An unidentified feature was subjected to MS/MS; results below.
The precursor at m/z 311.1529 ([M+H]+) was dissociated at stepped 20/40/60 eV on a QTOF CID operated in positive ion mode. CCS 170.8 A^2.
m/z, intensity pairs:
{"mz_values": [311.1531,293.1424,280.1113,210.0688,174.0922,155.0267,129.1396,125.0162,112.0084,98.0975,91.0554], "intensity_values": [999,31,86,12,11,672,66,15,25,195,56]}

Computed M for [M+H]+: 311.1529 - 1.0073 = 310.1456
Formula: C16H23ClN2O2, +2.6 ppm, RDBE 6 (one of 30 candidates at 10 ppm).
Annotated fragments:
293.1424 C16H22ClN2O+, loss of water (H2O)
280.1113 C15H19ClNO2+, loss of methylamine (CH5N)
155.0267 C8H8ClO+, loss of C8H16N2O
129.1396 C7H17N2+, loss of C9H7ClO2
98.0975 C6H12N+, loss of C10H12ClNO2
91.0554 C7H7+, loss of C9H17ClN2O2; benzyl/tropylium
Portions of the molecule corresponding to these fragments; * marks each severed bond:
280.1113 *CC1CCCN(C(=O)Cc2ccc(OC)cc2Cl)C1
155.0267 *Cc1ccc(OC)cc1Cl
129.1396 *N1CCCC(CNC)C1
Conclusion: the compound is CNCC1CCCN(C(=O)Cc2ccc(OC)cc2Cl)C1, formula C16H23ClN2O2.
